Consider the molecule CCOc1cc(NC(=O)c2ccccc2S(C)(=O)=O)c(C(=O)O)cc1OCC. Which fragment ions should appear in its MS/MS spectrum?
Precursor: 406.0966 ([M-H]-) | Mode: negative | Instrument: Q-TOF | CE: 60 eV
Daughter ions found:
- s, over 30%: 122.0247,180.9965
- m, 5 to 30%: 63.9633,78.9864,94.0303,117.0345,133.0297,163.9937
- w, up to 5%: 93.0345,103.9580,105.0349,108.0047,135.9975,151.0635,196.0398
Ion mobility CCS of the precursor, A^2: 199.9
